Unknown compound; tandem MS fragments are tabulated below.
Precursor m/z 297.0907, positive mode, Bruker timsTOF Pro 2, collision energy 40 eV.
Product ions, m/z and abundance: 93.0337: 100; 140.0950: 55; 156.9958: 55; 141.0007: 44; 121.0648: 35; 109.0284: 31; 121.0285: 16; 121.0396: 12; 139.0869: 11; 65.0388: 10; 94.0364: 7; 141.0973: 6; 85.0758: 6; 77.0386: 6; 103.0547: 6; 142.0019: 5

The [M+H]+ assignment implies a neutral mass of 297.0907 - 1.0073 = 296.0834 Da.
Against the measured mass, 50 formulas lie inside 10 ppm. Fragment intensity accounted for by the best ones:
C13H16N2O4S +1.2 ppm, 96%
C12H14FN4O2P -1.4 ppm, 85%
C10H17FN2O5S -2.7 ppm, 88%
C8H17ClN6O2S +4.1 ppm, 87%
The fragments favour C13H16N2O4S (+1.2 ppm; RDBE 7).
Fragment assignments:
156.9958 C6H5O3S+, loss of C7H12N2O
141.0007 C6H5O2S+, loss of C7H12N2O2
140.0950 C7H12N2O+, loss of C6H5O3S
121.0396 C6H5N2O+, loss of C7H12O3S
93.0337 C6H5O+, loss of C7H12N2O3S
Top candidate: 4-{1-[3-(propan-2-yl)-1,2,4-oxadiazol-5-yl]ethanesulfonyl}phenol, C13H16N2O4S, SMILES CC(C)c1noc(C(C)S(=O)(=O)c2ccc(O)cc2)n1
